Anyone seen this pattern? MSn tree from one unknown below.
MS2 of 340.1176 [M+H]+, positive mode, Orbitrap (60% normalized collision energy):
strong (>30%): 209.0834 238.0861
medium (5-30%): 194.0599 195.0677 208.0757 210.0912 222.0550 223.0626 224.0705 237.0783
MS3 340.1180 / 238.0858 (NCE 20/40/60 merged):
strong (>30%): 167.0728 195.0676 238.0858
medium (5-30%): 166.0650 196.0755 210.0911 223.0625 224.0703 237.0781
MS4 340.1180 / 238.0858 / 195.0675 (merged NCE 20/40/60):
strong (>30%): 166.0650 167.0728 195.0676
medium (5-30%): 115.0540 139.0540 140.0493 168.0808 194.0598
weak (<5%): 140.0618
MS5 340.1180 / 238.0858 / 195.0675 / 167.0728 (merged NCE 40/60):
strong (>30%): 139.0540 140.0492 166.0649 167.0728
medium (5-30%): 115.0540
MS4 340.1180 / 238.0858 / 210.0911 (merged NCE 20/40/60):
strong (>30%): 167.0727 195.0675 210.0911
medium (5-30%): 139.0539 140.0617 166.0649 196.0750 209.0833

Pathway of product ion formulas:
C19H18NO5+, minus C4H6O3 gives C15H12NO2+, minus C2H3O gives C13H9NO+, minus CO gives C12H9N+
C19H18NO5+, minus C4H6O3 gives C15H12NO2+, minus CO gives C14H12NO+
formula	C19H17NO5
class	Benzenoids > Phenol ethers > Anisoles
name	mofezolac
smiles	COc1ccc(-c2noc(CC(=O)O)c2-c2ccc(OC)cc2)cc1
